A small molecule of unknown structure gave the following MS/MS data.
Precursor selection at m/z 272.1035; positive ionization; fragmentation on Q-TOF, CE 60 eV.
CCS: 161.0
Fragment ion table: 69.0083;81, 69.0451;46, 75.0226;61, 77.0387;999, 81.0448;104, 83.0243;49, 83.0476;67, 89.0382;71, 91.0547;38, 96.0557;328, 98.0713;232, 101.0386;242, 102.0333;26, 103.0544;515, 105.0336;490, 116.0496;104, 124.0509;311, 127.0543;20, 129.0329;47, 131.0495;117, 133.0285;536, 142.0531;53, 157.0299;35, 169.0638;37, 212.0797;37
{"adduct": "[M+H]+", "fragments": "133.0285 C8H5O2+, 105.0336 C7H5O+, 103.0544 C8H7+, 96.0557 C4H6N3+, 77.0387 C6H5+", "diagnostic_ions": "105.0336 = benzoyl; 77.0387 = phenyl", "formula": "C14H13N3O3", "name": "N-(1-methyl-1H-pyrazol-3-yl)-2-(3-oxo-1,3-dihydro-2-benzofuran-1-yl)acetamide", "smiles": "Cn1ccc(NC(=O)CC2OC(=O)c3ccccc32)n1"}
